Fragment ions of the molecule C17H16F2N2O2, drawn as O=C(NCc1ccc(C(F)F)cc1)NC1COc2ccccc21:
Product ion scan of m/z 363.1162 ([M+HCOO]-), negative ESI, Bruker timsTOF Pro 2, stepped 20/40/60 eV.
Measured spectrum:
abundant (> 30 %) at m/z 134.061 274.105 317.110.
less abundant (5–30 %) at m/z 93.035 136.057 181.058 254.098.
low abundance (≤ 5 %) at m/z 107.050 117.035 119.050 131.037 297.104.
